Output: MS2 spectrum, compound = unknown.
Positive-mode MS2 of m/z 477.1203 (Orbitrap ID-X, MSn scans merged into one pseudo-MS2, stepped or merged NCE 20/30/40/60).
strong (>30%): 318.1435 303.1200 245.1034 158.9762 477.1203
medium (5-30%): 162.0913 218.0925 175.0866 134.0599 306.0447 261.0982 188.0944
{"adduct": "[M+H]+", "neutral_mass": "476.1130", "fragments": "318.1435 C14H18N6O3+, 306.0447 C16H14Cl2NO+, 303.1200 C13H15N6O3+, 162.0913 C10H12NO+, 158.9762 C7H5Cl2+", "formula": "C21H22Cl2N6O3", "rdbe": "13", "groups": "amide; aniline nitrogen; benzene ring; aryl chloride", "smiles": "CCN(CC)c1ccc(C=NNC(=O)c2nonc2N)c(OCc2ccc(Cl)cc2Cl)c1"}
